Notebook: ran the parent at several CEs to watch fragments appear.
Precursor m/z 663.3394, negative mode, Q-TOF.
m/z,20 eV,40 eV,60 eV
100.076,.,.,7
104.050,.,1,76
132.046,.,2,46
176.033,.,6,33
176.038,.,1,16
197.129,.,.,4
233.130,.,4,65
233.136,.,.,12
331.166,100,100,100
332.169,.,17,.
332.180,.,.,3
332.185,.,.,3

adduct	[2M-H]-
fragments	331.166 C18H23N2O4-; 233.130 C13H17N2O2-; 132.046 C8H6NO-; 104.050 C7H6N-
formula	C18H24N2O4
smiles	O=C(O)c1cccc(CNC(=O)N2CCC(OC3CCC3)CC2)c1
